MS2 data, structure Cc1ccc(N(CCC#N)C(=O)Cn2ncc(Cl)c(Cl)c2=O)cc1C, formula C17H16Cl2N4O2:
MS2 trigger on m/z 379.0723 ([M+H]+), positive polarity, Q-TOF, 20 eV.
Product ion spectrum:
| 175.124 | 75 | C11H15N2+;
| 176.962 | 232 | C5H3Cl2N2O+;
| 204.957 | 999 | C6H3Cl2N2O2+
